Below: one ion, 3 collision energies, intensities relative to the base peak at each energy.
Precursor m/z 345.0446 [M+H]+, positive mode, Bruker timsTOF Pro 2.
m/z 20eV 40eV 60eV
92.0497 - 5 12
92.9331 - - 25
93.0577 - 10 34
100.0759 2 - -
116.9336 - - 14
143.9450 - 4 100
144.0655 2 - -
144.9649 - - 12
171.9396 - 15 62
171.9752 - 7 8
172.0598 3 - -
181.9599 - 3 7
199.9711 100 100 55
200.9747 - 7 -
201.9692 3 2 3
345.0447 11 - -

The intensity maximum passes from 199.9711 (C7H7BrNO+) at low energy to 143.9450 (C4H3BrN+) at high energy.
Q: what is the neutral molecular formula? C13H17BrN2O4. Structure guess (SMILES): CCn1cc(Br)cc1C(=O)N1CCC(OC)(C(=O)O)C1.
